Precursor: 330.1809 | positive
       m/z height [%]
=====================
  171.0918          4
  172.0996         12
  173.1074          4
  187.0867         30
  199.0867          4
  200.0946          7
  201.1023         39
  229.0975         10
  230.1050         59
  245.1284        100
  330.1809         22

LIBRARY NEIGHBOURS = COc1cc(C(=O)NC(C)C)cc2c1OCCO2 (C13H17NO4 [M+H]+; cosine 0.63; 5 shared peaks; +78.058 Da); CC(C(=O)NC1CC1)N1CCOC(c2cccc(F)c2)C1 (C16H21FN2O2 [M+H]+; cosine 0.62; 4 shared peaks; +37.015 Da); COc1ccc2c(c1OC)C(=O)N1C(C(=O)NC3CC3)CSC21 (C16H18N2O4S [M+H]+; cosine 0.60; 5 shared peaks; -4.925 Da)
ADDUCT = [M+H]+
CANDIDATE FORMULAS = C18H23N3O3 (-1.0 ppm), C9H25FN7O3P (-1.3 ppm), C14H27F3NO2P (+1.4 ppm), C10H25ClFN7O2 (-1.8 ppm), C18H26ClF2N (+4.4 ppm); 17 CHNOPSFCl formulas within 5 ppm
FORMULA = C18H23N3O3
SMILES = COc1cc(OC)c2nc(C)c3c(c2c1)CN(C(=O)NC(C)C)C3
INSTRUMENT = Orbitrap ID-X, MSn scans merged into one pseudo-MS2
COLLISION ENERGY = NCE 20/30/40/60 merged
